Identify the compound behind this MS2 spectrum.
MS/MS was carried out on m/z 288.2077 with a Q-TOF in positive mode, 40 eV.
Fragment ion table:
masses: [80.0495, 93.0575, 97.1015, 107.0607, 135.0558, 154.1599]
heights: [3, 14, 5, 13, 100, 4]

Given [M+H]+, one obtains M = 288.2077 - 1.0073 = 287.2004 Da.
Elemental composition C17H25N3O (+2.3 ppm, RDBE 7), picked from 8 formulas within 10 ppm.
Going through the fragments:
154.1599 C10H20N+, loss of C7H6N2O
135.0558 C7H7N2O+, loss of C10H19N
107.0607 C6H7N2+, loss of C11H19NO
97.1015 C7H13+, loss of C10H13N3O
93.0575 C6H7N+, loss of C11H19N2O
80.0495 C5H6N+, loss of C12H20N2O
We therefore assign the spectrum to C=CCN(CC1CCCCC1)C(=O)NCc1ccncc1, a compound of formula C17H25N3O.
